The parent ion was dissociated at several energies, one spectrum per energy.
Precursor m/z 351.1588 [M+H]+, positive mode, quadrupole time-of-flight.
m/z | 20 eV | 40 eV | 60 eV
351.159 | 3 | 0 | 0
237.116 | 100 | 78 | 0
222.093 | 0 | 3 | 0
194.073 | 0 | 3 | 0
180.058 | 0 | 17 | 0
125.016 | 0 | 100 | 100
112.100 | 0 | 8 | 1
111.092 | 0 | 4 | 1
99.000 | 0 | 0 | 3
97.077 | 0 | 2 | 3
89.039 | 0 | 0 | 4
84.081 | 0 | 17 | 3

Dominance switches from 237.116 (C13H18ClN2+) to 125.016 (C7H6Cl+) across the collision energy range.
1. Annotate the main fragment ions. 237.116 C13H18ClN2+; 180.058 C10H11ClN+; 125.016 C7H6Cl+; 84.081 C5H10N+
2. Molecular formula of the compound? C17H23ClN4O2
3. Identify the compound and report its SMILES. COCc1noc(C(C)N2CCN(Cc3ccc(Cl)cc3)CC2)n1
